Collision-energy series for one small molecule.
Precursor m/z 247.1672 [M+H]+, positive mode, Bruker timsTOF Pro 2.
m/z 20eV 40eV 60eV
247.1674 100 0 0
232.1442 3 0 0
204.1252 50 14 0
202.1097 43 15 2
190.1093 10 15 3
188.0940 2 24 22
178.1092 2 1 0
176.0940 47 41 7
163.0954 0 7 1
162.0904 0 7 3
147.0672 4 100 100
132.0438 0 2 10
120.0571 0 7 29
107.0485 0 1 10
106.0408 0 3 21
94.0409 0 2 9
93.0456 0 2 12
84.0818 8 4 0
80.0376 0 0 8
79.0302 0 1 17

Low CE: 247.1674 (C12H19N6+) most intense. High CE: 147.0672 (C7H7N4+) most intense.
1. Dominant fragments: 204.1252 C10H14N5+, 202.1097 C10H12N5+, 190.1093 C9H12N5+, 188.0940 C9H10N5+, 176.0940 C8H10N5+, 147.0672 C7H7N4+, 132.0438 C6H4N4+
2. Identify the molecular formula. C12H18N6
3. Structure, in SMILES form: Cc1nc(N2CC(N(C)C)C2)c2cnn(C)c2n1
